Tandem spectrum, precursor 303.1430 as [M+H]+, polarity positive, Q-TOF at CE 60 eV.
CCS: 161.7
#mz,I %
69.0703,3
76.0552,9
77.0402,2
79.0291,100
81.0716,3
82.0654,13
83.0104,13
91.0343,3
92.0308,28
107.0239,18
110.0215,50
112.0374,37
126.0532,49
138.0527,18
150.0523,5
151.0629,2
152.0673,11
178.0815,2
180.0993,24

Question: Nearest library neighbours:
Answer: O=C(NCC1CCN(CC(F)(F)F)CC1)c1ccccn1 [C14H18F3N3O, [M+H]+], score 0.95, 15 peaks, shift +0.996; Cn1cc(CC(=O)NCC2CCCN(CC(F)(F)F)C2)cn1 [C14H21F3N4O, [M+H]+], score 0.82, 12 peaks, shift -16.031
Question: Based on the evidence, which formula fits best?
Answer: C13H17F3N4O
Question: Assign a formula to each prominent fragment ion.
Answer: 180.0993 C8H13F3N+, 138.0527 C5H7F3N+, 126.0532 C4H7F3N+, 112.0374 C3H5F3N+, 110.0215 C3H3F3N+, 107.0239 C5H3N2O+, 92.0308 C3H4F2N+, 79.0291 C4H3N2+
Question: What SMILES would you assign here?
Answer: FC(F)(F)CN1CCC(CNC(=O)c2cnccn2)CC1
